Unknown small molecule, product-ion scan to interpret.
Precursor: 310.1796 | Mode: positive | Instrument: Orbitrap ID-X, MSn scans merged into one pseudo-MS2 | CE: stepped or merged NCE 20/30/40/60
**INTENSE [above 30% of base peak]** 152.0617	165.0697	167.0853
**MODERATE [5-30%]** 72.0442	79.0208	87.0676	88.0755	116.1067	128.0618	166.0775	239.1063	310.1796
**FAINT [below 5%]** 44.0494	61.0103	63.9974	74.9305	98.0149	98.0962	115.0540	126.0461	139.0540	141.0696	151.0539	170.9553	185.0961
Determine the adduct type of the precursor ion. [M+H-H2O]+. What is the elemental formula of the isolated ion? C20H24NO2+. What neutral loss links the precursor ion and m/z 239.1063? C4H9N. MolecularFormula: C20H25NO3. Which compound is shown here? Benactyzine. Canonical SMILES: CCN(CC)CCOC(=O)C(O)(c1ccccc1)c1ccccc1.
